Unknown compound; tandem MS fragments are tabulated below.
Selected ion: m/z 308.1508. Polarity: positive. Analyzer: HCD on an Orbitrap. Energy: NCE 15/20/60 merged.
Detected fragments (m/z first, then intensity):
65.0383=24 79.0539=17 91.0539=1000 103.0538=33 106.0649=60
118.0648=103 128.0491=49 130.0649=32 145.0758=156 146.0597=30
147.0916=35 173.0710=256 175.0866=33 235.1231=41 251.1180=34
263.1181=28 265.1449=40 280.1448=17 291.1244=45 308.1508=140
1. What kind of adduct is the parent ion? [M+H]+
2. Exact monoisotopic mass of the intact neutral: 307.1433
3. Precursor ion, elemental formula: C17H18N5O+
4. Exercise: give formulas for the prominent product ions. 291.1244 C17H15N4O+; 265.1449 C16H17N4+; 118.0648 C8H8N+; 106.0649 C7H8N+; 91.0539 C7H7+
5. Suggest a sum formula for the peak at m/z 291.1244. C17H15N4O+
6. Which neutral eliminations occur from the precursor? H3N (ammonia) to 291.1244; CHNO (isocyanic acid) to 265.1449
7. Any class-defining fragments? 91.0539 = benzyl/tropylium
8. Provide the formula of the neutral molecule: C17H17N5O
9. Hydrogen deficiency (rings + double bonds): 12
10. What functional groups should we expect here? amide; aniline nitrogen; benzene ring
11. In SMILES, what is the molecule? Nc1c(C(=O)NCc2ccccc2)nnn1Cc1ccccc1
